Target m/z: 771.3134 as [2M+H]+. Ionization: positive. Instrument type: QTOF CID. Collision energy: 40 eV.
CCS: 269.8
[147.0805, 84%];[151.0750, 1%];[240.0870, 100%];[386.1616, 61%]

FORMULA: C21H23NO6
PRECURSOR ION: C42H47N2O12+
FRAGMENTS: 386.1616 C21H24NO6+; 240.0870 C11H14NO5+; 147.0805 C10H11O+
GROUPS: carboxylic acid; amide; benzene ring
SMILES: CCOc1cc(C(=O)NC2CCCOc3ccccc32)ccc1OCC(=O)O
NAME: 2-{2-ethoxy-4-[(2,3,4,5-tetrahydro-1-benzoxepin-5-yl)carbamoyl]phenoxy}acetic acid
